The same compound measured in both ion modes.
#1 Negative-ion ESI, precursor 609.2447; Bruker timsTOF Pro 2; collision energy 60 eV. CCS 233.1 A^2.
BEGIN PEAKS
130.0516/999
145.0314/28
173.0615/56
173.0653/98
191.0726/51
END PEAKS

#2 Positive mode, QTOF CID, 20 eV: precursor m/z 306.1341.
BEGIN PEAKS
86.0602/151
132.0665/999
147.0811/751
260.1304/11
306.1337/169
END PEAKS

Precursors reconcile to 305.1260 from 609.2447 as [2M-H]-; 305.1268 from 306.1341 as [M+H]+.
Formula	C16H19NO5
Fragments	from the [2M-H]- precursor, 191.0726 C11H11O3-, 173.0615 C11H9O2-, 130.0516 C5H8NO3-
Smiles	O=C(O)C1COCCN1C(=O)Cc1ccc2c(c1)CCCO2
